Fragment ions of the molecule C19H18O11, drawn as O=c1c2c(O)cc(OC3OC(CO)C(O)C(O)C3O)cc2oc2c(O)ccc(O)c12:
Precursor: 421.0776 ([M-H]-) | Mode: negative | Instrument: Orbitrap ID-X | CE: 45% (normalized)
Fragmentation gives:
-----
[259.023, 100] [C13H7O6-]
[258.016, 7] [C13H6O6-]
[215.034, 3] [C12H7O4-]
-----
